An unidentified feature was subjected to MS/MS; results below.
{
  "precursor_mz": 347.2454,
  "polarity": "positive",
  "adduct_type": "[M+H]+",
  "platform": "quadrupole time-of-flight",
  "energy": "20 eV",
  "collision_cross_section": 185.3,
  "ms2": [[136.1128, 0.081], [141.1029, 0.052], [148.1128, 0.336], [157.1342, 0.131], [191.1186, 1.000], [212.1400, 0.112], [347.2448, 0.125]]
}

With [M+H]+ as the ion type, we get M = 347.2454 - 1.0073 = 346.2381.
Mass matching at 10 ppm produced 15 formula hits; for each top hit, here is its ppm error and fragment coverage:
C12H30N10S +1.6 ppm, 24%
C19H30N4O2 +3.6 ppm, 100%
C9H28F2N10O2 +4.8 ppm, 26%
C24H30N2 -8.0 ppm, 24%
C12H27FN10O +8.1 ppm, 35%
We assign C19H30N4O2, which fits the MS/MS peaks best (+3.6 ppm; RDBE = 7).
The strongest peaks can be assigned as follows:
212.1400 C10H18N3O2+, loss of C9H13N
191.1186 C11H15N2O+, loss of C8H16N2O
157.1342 C8H17N2O+, loss of C11H14N2O
148.1128 C10H14N+, loss of C9H17N3O2
141.1029 C7H13N2O+, loss of C12H18N2O
136.1128 C9H14N+, loss of C10H17N3O2
Matched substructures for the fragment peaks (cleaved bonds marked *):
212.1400 *CNC(=O)N(C)CC1CCN(C(C)=O)C1
191.1186 *C(=O)NCc1ccc(C)cc1N(C)C
157.1342 *N(C)CC1CCN(C(C)=O)C1
148.1128 *Cc1ccc(C)cc1N(C)C
These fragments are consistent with 3-[(1-acetylpyrrolidin-3-yl)methyl]-1-{[2-(dimethylamino)-4-methylphenyl]methyl}-3-methylurea, C19H30N4O2 (CN(C)c1cc(C)ccc1CNC(=O)N(C)CC1CCN(C(C)=O)C1).
